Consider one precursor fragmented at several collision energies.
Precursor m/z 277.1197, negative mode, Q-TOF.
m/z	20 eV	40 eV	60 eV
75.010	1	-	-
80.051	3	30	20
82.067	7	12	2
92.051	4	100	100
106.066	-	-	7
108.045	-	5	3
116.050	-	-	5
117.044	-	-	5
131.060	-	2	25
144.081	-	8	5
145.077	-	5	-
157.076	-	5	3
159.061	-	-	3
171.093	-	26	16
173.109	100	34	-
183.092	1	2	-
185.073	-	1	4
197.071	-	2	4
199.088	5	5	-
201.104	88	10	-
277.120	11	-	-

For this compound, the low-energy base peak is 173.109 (C11H13N2-) and the high-energy base peak is 92.051 (C6H6N-).
{"adduct": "[M-H]-", "fragments": "201.104 C12H13N2O-, 173.109 C11H13N2-, 171.093 C11H11N2-, 131.060 C8H7N2-, 92.051 C6H6N-, 82.067 C5H8N-, 80.051 C5H6N-", "formula": "C14H18N2O4", "smiles": "COCC1(C(=O)O)CCCN1C(=O)c1ccnc(C)c1"}
